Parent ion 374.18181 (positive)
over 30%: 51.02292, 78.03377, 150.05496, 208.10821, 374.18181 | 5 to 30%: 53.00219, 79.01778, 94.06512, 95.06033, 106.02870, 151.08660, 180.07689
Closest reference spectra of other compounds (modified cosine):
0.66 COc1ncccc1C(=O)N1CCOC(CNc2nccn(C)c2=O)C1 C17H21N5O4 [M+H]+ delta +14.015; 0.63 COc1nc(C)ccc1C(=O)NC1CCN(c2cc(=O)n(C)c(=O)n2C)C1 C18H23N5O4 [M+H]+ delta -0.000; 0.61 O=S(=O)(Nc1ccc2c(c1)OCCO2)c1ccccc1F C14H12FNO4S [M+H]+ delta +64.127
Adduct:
[M+H]+
What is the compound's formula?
C18H23N5O4
Q: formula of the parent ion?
C18H24N5O4+
Identify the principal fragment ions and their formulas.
150.05496 C8H8NO2+; 78.03377 C5H4N+; 51.02292 C4H3+
Molecular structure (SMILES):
c1nc(CNC2CCN(c3cc(=O)n(C)c(=O)n3C)C2)cc2c1OCCO2
Which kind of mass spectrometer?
Orbitrap ID-X, MSn scans merged into one pseudo-MS2
CE:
NCE 20/40/45/60 merged
